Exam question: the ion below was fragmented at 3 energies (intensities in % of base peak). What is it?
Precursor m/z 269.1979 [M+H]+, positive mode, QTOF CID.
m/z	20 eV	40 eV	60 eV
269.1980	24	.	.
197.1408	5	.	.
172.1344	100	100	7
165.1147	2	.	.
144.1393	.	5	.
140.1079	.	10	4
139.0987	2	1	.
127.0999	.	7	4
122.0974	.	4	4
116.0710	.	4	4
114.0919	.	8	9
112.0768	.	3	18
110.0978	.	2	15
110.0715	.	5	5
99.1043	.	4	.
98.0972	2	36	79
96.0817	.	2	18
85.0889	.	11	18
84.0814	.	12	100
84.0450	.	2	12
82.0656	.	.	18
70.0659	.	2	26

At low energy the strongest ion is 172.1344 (C9H18NO2+), but at high energy 84.0814 (C5H10N+) outgrows it.
{"fragments": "172.1344 C9H18NO2+; 140.1079 C8H14NO+; 112.0768 C6H10NO+; 110.0978 C7H12N+; 98.0972 C6H12N+; 96.0817 C6H10N+; 85.0889 C5H11N+; 84.0814 C5H10N+", "formula": "C13H24N4O2", "smiles": "CCn1ncnc1CN1CC(COC)OC(C)(C)C1", "name": "4-[(1-ethyl-1H-1,2,4-triazol-5-yl)methyl]-6-(methoxymethyl)-2,2-dimethylmorpholine"}
